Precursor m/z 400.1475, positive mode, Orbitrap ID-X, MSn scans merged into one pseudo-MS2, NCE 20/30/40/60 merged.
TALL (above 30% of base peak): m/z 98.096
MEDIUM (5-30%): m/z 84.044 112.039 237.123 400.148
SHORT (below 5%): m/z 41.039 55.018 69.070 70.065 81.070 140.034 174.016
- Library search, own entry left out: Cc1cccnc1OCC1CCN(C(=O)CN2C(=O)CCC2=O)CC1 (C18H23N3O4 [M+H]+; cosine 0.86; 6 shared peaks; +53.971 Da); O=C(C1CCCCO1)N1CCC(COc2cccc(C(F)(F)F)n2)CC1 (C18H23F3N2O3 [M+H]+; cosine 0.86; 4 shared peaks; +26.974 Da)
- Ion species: [M+H]+
- Calc. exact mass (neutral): 399.1406
- Give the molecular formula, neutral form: C18H20F3N3O4
- Main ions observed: 237.123 C12H17N2O3+, 112.039 C5H6NO2+, 98.096 C6H12N+
- Key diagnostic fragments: 70.065 = pyrrolinium (proline/pyrrolidine immonium)
- Please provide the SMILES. O=C(CN1C(=O)CCC1=O)N1CCC(COc2cccc(C(F)(F)F)n2)CC1
